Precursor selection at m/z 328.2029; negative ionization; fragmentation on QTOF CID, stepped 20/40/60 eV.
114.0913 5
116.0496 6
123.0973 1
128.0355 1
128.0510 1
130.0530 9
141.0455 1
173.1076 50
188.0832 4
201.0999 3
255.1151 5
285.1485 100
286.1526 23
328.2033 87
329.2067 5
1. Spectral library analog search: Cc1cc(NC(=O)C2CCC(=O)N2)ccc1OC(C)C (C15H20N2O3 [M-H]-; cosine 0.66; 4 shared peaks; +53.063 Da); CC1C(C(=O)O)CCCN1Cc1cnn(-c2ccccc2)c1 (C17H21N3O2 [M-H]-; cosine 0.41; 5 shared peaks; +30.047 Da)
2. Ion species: [M-H]-
3. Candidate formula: C19H27N3O2
4. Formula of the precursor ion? C19H26N3O2-
5. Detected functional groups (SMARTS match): amide; nitrile; benzene ring
6. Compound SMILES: O=C(CC(C)(C)C)NCC(=O)N(Cc1ccc(C#N)cc1)C(C)C
